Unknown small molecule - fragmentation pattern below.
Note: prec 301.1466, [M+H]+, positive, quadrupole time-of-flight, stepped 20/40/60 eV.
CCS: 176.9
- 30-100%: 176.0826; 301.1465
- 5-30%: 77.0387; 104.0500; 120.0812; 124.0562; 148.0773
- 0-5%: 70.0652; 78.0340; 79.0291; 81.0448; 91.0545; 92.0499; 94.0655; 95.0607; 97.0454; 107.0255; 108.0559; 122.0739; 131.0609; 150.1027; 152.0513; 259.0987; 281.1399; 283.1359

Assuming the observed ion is [M+H]+, M is 301.1466 - 1.0073 = 300.1393 Da.
Mass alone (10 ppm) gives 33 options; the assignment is C16H17FN4O, error +2.3 ppm, RDBE 10.
Diagnostic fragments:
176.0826 C9H10N3O+, loss of C7H8FN
152.0513 C8H7FNO+, loss of C8H11N3
131.0609 C8H7N2+, loss of C8H11FN2O
124.0562 C7H7FN+, loss of C9H11N3O
108.0559 C5H6N3+, loss of C11H12FNO
104.0500 C7H6N+, loss of C9H12FN3O
81.0448 C4H5N2+, loss of C12H13FN2O
77.0387 C6H5+, loss of C10H13FN4O; phenyl
70.0652 C4H8N+, loss of C12H10FN3O; pyrrolinium (proline/pyrrolidine immonium)
Fragment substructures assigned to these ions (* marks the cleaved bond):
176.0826 *C(=O)c1ccc(N2CCCC2)nn1
152.0513 *C(=O)Nc1c(C)cccc1F
124.0562 *Nc1c(C)cccc1F
104.0500 *Nc1c(*)cccc1C
Hence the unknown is c1cc(C(=O)Nc2c(C)cccc2F)nnc1N1CCCC1, corresponding to C16H17FN4O.
